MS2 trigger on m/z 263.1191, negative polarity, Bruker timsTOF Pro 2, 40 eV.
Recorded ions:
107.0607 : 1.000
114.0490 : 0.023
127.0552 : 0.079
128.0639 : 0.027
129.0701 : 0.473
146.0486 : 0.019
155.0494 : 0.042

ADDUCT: [M-H]-
FORMULA: C17H16N2O
GROUPS: amide, benzene ring, pyridine
SMILES: Cc1cncc(NC(=O)C2C3Cc4ccccc4C32)c1
